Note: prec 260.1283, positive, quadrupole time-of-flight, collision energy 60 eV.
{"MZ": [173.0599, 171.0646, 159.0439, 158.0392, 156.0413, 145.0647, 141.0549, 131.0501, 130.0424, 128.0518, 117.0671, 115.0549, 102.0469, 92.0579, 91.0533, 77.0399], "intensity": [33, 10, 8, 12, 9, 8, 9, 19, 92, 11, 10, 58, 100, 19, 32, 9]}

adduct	[M+H]+
formula	C15H17NO3
smiles	c1cccc2oc(CC)c(C(=O)NC3CCOC3)c12
